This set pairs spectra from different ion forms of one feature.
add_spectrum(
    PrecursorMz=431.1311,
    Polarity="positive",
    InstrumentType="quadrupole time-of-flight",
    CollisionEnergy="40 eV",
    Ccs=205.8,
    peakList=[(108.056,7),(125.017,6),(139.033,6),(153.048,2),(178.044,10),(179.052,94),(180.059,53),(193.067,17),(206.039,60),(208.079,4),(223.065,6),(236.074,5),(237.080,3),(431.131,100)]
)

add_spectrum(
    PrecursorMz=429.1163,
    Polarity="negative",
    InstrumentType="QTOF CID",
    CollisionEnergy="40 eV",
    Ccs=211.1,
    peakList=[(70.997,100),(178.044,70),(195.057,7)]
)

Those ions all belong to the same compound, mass 430.1238 from 431.1311 as [M+H]+; 430.1236 from 429.1163 as [M-H]-.
Formula: C21H23ClN4O2S
Label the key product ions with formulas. from the [M+H]+ precursor, 206.039 C9H8N3OS+; 180.059 C8H10N3S+; 178.044 C8H8N3S+; 139.033 C6H7N2S+; 125.017 C5H5N2S+
Molecular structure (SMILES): C1COCCC1(CNC(=O)c1sc(-c2cnn(C)c2)nc1C)c1cccc(Cl)c1
